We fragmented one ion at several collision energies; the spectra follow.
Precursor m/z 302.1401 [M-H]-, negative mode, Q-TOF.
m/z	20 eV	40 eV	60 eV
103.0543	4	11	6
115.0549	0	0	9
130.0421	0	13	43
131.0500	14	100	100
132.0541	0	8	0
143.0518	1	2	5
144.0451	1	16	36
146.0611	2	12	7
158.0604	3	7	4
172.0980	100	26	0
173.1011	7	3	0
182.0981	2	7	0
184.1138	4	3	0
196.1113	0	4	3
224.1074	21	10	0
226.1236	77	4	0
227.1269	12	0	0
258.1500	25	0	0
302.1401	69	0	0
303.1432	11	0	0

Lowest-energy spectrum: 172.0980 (C8H14NO3-) on top. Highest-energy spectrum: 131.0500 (C9H7O-) on top.
FORMULA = C17H21NO4
SMILES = COCC1(C(=O)O)CCCN(C(=O)C2Cc3ccccc32)C1
